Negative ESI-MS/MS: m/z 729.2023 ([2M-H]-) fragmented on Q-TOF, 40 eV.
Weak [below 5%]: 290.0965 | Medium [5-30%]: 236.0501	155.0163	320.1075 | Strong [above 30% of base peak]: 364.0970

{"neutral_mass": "365.1045", "formula": "C16H19N3O5S", "fragments": "364.0970 C16H18N3O5S-, 320.1075 C15H18N3O3S-, 236.0501 C10H10N3O2S-, 155.0163 C7H7O2S-", "groups": "carboxylic acid; sulfonamide; benzene ring; pyrazole", "smiles": "c1(NS(=O)(=O)c2ccc(C(=O)O)c(C)c2)ccn(C2CCOCC2)n1"}
